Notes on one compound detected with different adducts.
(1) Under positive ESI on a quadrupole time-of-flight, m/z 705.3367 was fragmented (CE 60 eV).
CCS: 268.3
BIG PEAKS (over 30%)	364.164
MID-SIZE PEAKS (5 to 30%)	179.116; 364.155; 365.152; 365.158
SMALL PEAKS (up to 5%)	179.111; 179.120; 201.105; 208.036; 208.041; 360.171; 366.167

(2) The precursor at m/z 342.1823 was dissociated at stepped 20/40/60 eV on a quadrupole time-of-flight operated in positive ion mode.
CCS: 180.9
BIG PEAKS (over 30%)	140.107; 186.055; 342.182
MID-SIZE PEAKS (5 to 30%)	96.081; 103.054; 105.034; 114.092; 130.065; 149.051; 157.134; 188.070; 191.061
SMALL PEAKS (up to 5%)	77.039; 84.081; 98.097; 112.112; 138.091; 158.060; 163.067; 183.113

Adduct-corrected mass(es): 341.1737 from 705.3367 as [2M+Na]+, 341.1750 from 342.1823 as [M+H]+.
Neutral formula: C19H23N3O3
Formula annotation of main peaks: from the [M+H]+ precursor, 186.055 C11H8NO2+; 157.134 C8H17N2O+; 140.107 C8H14NO+; 114.092 C6H12NO+; 96.081 C6H10N+
Resolved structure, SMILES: O=C(Cc1coc(-c2ccccc2)n1)NCC1CN2CCCC2CO1
